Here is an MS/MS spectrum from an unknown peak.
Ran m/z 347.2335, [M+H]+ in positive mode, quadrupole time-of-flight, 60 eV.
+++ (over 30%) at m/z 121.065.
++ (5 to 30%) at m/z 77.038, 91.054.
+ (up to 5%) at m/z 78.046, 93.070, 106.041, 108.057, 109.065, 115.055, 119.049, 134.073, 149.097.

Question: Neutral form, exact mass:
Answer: 346.2256
Question: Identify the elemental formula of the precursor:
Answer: C20H31N2O3+
Question: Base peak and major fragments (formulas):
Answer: 149.097 C10H13O+; 134.073 C9H10O+; 121.065 C8H9O+; 109.065 C7H9O+; 91.054 C7H7+; 78.046 C6H6+; 77.038 C6H5+
Question: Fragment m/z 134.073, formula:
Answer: C9H10O+
Question: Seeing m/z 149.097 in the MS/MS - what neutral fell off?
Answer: C10H18N2O2
Question: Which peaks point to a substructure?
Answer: 91.054 = benzyl/tropylium, 77.038 = phenyl
Question: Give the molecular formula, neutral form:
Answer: C20H30N2O3
Question: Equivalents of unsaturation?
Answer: 7
Question: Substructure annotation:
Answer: amide, methoxy, tertiary amine, benzene ring, piperidine, morpholine
Question: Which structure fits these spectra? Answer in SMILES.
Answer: COc1ccc(C(C)CN2CCC(C(=O)N3CCOCC3)CC2)cc1
Question: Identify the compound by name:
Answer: 4-{1-[2-(4-methoxyphenyl)propyl]piperidine-4-carbonyl}morpholine
